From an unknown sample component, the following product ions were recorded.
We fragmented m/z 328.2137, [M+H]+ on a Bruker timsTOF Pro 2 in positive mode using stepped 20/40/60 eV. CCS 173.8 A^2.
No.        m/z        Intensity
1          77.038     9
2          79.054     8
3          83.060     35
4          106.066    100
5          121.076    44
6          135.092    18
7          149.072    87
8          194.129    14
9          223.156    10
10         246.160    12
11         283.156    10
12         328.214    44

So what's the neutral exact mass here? 327.2059. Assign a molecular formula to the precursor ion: C18H26N5O+. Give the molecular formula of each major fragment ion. 149.072 C8H9N2O+; 135.092 C8H11N2+; 121.076 C7H9N2+; 106.066 C7H8N+; 83.060 C4H7N2+. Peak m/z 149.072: C8H9N2O+. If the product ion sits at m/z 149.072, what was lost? C10H17N3. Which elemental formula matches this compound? C18H25N5O. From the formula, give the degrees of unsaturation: 9. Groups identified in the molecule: lactam; secondary amine; pyridine; imidazole. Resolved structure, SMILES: CCN1C(=O)CC(CNCc2cnccc2C)C1c1nccn1C.
